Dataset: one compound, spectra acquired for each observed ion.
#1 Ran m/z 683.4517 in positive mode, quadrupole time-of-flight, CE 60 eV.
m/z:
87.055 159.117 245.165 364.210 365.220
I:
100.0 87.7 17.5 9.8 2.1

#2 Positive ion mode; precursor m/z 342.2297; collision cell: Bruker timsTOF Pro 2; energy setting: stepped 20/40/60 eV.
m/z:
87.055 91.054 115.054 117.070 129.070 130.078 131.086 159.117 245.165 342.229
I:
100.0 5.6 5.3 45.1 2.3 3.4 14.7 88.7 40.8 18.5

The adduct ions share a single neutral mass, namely 341.2222 from 683.4517 as [2M+H]+, 341.2224 from 342.2297 as [M+H]+.
Formula	C19H27N5O
Fragments	from the [2M+H]+ precursor, 245.165 C15H21N2O+, 159.117 C12H15+, 87.055 C3H7N2O+
Name	3-[2-(3-ethyl-4H-1,2,4-triazol-4-yl)ethyl]-1-[1-(5,6,7,8-tetrahydronaphthalen-2-yl)ethyl]urea
Smiles	CCc1nncn1CCNC(=O)NC(C)c1ccc2c(c1)CCCC2
